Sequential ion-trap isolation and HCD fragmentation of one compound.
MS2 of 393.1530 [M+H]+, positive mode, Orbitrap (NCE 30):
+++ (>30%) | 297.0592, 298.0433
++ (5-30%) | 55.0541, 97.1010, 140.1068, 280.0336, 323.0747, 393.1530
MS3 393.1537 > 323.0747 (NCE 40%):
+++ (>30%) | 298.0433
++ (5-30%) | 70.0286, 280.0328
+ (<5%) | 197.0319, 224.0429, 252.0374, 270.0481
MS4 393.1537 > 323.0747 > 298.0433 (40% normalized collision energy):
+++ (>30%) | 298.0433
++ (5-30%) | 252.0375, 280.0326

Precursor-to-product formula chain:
C19H20F3N4O2+ -(C5H10)-> C14H10F3N4O2+
1. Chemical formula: C19H19F3N4O2
2. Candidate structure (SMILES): CC1CCCC(C)N1C(=O)c1cc2nc(-c3ccco3)cc(C(F)(F)F)n2n1
3. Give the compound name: (2,6-dimethylpiperidin-1-yl)[5-(furan-2-yl)-7-(trifluoromethyl)pyrazolo[1,5-a]pyrimidin-2-yl]methanone
